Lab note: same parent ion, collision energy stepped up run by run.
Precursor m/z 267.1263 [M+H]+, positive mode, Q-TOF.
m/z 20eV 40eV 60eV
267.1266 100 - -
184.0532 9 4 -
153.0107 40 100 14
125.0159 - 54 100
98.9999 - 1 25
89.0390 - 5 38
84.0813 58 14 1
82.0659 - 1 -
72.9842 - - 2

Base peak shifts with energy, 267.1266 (C14H20ClN2O+) first, then 125.0159 (C7H6Cl+) at the top of the ramp.
1. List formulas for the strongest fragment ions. 153.0107 C8H6ClO+; 125.0159 C7H6Cl+; 89.0390 C7H5+; 84.0813 C5H10N+
2. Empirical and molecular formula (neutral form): C14H19ClN2O
3. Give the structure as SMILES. Cc1cc(C(=O)N(C)C2CCNCC2)ccc1Cl
4. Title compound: 4-chloro-N,3-dimethyl-N-(piperidin-4-yl)benzamide
